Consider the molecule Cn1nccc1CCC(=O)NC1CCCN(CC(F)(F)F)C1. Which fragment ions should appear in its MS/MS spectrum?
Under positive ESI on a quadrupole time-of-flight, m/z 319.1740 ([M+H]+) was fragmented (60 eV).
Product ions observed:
[95.0608,1.000] (C5H7N2+), [110.0216,0.713] (C3H3F3N+), [138.0526,0.423] (C5H7F3N+), [166.0842,0.362] (C7H11F3N+)
[83.0108,0.213] (C2H2F3+), [112.0373,0.196] (C3H5F3N+), [92.0310,0.118] (C3H4F2N+), [82.0654,0.109] (C5H8N+)
CCS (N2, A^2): 167.5
